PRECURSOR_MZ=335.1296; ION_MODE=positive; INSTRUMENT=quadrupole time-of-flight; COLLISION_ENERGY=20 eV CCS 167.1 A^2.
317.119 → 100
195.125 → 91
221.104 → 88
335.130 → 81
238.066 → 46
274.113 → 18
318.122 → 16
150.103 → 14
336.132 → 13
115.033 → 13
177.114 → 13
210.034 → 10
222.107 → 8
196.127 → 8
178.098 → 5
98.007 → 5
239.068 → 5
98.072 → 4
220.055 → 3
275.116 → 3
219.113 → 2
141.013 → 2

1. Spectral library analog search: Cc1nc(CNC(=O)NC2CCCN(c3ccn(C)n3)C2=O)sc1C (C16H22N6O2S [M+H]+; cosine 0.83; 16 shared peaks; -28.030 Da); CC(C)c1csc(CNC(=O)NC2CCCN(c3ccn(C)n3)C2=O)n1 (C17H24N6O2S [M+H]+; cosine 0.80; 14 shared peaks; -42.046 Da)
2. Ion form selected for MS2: [M+H]+
3. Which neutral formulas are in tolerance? C14H18N6O2S (+3.4 ppm), C18H22O4S (-4.7 ppm), C11H16F2N6O4 (+6.6 ppm), C16H19ClN4O2 (+8.0 ppm), C15H27O2PS2 (+9.9 ppm); 73 CHNOPSFCl formulas within 10 ppm
4. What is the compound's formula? C14H18N6O2S
5. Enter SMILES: Cn1ccc(N2CCCC(NC(=O)NCc3nccs3)C2=O)n1
